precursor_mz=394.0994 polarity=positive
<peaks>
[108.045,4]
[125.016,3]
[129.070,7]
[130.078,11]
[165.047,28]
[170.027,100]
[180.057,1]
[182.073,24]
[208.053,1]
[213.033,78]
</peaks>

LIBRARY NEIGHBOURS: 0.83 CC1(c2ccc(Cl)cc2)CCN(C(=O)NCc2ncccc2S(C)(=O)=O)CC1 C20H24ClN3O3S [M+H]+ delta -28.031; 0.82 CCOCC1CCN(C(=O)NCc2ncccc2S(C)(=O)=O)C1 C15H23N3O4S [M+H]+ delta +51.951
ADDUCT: [M+H]+
NEUTRAL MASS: 393.0914
FORMULA: C18H20ClN3O3S
DIAGNOSTIC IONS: 125.016 = chlorobenzyl
GROUPS: sulfone, urea, benzene ring, pyridine, pyrrolidine, aryl chloride
SMILES: CS(=O)(=O)c1cccnc1CNC(=O)N1CCC(c2cccc(Cl)c2)C1
INSTRUMENT: Bruker timsTOF Pro 2
COLLISION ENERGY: 40 eV
CCS: 193.8
